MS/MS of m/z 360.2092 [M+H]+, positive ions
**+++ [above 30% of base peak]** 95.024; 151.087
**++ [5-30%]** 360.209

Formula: C20H26FN3O2. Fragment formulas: 151.087 C8H11N2O+, 95.024 C4H3N2O+. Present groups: amide; benzene ring; pyrazole; aryl fluoride. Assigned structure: c1cc(C2(CNC(=O)c3cnn(C(C)(C)C)c3)CCOCC2)ccc1F. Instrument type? Bruker timsTOF Pro 2. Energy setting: stepped 20/40/60 eV. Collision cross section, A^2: 191.4.
